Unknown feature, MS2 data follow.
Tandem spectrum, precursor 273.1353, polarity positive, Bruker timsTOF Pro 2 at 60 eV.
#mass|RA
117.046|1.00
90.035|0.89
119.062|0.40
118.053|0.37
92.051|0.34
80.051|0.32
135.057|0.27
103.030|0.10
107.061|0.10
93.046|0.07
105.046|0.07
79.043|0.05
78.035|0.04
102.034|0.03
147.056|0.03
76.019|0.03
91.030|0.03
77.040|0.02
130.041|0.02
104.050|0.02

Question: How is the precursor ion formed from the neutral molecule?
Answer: [M+H]+
Question: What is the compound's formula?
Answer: C14H16N4O2
Question: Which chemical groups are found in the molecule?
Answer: nitrile, pyridine
Question: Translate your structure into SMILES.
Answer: Cc1ccn(Cc2noc(CC(C)C)n2)c(=O)c1C#N
